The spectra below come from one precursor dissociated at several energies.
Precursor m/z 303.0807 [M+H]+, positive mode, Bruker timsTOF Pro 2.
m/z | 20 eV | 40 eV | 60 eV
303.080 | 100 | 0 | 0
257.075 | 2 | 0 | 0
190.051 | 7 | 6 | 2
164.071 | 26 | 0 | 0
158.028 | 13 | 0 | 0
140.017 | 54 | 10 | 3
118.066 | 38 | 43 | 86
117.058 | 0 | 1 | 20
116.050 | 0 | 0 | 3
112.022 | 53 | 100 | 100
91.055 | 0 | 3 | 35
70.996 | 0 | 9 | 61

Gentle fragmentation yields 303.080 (C15H15N2O3S+) as the main ion, while stronger fragmentation makes 112.022 (C5H6NS+) the main ion.
{"fragments": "164.071 C9H10NO2+; 140.017 C6H6NOS+; 118.066 C8H8N+; 117.058 C8H7N+; 112.022 C5H6NS+; 91.055 C7H7+", "formula": "C15H14N2O3S", "smiles": "Cc1nc(CC(=O)N2CC(C(=O)O)c3ccccc32)cs1", "name": "1-[2-(2-methyl-1,3-thiazol-4-yl)acetyl]-2,3-dihydro-1H-indole-3-carboxylic acid"}
